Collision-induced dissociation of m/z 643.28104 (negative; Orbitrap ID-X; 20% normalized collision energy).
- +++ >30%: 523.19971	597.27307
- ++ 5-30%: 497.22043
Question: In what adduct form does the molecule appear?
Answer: [M+HCOO]-
Question: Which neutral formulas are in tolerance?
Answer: C25H41F3N4O9 (+0.5 ppm), C31H42N4O6S (+0.6 ppm), C18H41F3N10O7S (-0.7 ppm), C32H35F5N6 (-2.5 ppm), C24H45F3O13 (+2.7 ppm); 259 CHNOPSFCl formulas within 5 ppm
Question: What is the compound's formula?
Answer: C31H42N4O6S
Question: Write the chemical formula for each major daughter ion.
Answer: 597.27307 C31H41N4O6S-
Question: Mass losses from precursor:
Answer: CH2O2 (formic acid from the adduct) to 597.27307
Question: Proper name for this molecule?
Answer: cIAP1 ligand 1
Question: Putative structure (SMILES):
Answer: N1(C(=O)C(NC(=O)C(C)N(C)C(=O)OC(C)(C)C)C2CCCCC2)CCCC1c1nc(C(=O)c2cccc(O)c2)cs1
